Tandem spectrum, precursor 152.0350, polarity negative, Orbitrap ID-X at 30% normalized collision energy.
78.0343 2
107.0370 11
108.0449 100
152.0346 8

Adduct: [M-H]-. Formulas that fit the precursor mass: C5H9F2NS (-0.7 ppm), C7H7NO3 (-2.1 ppm). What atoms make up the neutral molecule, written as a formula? C7H7NO3. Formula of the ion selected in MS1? C7H6NO3-. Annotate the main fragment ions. 108.0449 C6H6NO-, 107.0370 C6H5NO-. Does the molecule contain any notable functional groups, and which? carboxylic acid, phenol, aniline nitrogen, benzene ring. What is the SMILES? Nc1ccc(O)c(C(=O)O)c1. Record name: 5-Aminosalicylic acid.
